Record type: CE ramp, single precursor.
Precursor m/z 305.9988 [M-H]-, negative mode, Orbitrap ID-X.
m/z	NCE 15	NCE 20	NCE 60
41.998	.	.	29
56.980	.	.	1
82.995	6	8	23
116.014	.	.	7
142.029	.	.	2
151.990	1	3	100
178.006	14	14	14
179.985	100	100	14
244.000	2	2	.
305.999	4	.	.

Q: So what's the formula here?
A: C14H10ClNO3S
Q: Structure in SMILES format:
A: O=C(CC1(O)C(=O)Nc2ccc(Cl)cc21)c1cccs1
